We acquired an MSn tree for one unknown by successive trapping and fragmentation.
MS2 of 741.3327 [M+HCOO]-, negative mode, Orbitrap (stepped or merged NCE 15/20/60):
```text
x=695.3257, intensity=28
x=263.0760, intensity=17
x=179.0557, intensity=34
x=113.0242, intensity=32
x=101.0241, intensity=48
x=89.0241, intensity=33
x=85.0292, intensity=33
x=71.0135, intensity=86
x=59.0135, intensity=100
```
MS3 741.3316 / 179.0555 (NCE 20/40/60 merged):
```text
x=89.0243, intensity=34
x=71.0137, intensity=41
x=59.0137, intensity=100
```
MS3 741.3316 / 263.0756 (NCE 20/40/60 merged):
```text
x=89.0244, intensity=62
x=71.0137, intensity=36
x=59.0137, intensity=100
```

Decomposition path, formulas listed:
C36H53O16-, minus C30H42O10 gives C6H11O6-
C36H53O16-, minus C26H38O8 gives C10H15O8-
{"formula": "C35H52O14", "class": "Steroids and steroid derivatives / Steroidal glycosides", "name": "Xysmalorin", "smiles": "CC12CCC(OC3OC(CO)C(O)C(O)C3OC3OC(CO)C(O)C(O)C3O)CC1=CCC1C2CCC2(C)C(C3=CC(=O)OC3)CCC12O"}
